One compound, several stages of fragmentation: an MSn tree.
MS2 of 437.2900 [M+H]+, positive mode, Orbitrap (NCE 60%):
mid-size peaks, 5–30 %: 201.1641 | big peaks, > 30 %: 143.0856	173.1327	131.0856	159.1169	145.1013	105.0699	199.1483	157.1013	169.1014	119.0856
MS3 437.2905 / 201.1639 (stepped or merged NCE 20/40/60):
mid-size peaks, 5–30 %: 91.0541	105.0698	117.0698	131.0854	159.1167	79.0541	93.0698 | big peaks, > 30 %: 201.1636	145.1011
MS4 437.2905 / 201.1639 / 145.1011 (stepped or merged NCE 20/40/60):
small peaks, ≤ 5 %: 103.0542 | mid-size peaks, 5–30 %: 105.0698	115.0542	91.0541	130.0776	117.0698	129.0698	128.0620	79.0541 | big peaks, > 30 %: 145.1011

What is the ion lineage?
C25H41O6+, minus C10H20O6 gives C15H21+, minus C4H8 gives C11H13+
Q: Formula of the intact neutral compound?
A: C25H40O6
Q: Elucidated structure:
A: CCC(C)(C)C(=O)OC1CC(C)C=C2C=CC(C)C(CCC(O)CC(O)CC(=O)O)C21
Q: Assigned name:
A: Simvastatin acid
